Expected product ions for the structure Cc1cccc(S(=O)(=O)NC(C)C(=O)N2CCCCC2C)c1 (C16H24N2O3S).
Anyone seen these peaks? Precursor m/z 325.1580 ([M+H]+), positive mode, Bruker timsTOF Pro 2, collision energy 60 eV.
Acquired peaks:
65.039 5
91.054 100
100.112 5
